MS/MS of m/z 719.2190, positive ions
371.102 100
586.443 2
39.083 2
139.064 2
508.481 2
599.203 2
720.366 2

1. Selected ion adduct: [2M+Na]+
2. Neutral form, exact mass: 348.1144
3. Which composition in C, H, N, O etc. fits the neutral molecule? C17H20N2O4S
4. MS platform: Bruker timsTOF Pro 2
5. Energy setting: 20 eV
6. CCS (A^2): 254.5
